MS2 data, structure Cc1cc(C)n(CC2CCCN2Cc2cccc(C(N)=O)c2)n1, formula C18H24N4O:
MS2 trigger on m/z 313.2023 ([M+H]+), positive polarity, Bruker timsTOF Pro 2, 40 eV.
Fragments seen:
<mzs>134.0605 217.1340 106.0653</mzs>
<intensities>100 17 6</intensities>
CCS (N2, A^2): 173.3
